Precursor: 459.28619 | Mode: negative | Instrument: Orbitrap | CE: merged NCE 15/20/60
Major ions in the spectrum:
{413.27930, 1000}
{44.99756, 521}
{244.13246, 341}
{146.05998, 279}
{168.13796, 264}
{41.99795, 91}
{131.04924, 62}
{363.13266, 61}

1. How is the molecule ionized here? [M+HCOO]-
2. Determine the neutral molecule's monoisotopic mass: 414.2882
3. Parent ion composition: C26H39N2O5-
4. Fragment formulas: 413.27930 C25H37N2O3-; 244.13246 C15H18NO2-; 168.13796 C10H18NO-; 146.05998 C9H8NO-; 41.99795 CNO-
5. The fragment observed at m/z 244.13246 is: C15H18NO2-
6. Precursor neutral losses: CH2O2 (formic acid from the adduct) to 413.27930
7. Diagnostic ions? 41.99795 = cyanate
8. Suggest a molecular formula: C25H38N2O3
9. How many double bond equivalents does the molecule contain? 8
10. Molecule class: Carboxylic acids and derivatives
11. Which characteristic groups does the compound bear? amide; benzene ring
12. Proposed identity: trans-N-[(2R)-1-(oxan-4-ylmethylamino)-1-oxo-3-phenylpropan-2-yl]-4-propan-2-ylcyclohexane-1-carboxamide
13. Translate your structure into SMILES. CC(C)C1CCC(C(=O)NC(Cc2ccccc2)C(=O)NCC2CCOCC2)CC1
